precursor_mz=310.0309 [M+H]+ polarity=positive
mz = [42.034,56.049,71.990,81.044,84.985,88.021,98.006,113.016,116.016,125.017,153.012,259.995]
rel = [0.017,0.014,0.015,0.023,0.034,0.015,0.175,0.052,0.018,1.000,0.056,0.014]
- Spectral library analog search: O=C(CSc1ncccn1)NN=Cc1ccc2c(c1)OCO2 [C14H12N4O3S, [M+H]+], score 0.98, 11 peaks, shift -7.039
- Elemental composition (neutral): C12H11N3O3S2
- Ring/double-bond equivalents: 9
- Proposed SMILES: COC(=O)c1sccc1NC(=O)CSc1ncccn1
- Instrument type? Orbitrap ID-X
- CE: NCE 60
